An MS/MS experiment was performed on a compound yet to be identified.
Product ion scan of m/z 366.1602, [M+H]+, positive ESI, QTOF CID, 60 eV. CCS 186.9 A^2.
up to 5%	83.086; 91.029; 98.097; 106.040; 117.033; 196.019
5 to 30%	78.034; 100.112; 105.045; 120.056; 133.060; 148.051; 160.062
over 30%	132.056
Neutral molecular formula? C16H23N5O3S. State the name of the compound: 1-methyl-N-[1-(2-methylpiperidin-1-yl)-1-oxopropan-2-yl]-1H-pyrazolo[3,4-b]pyridine-5-sulfonamide. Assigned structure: CC(NS(=O)(=O)c1cnc2c(cnn2C)c1)C(=O)N1CCCCC1C.
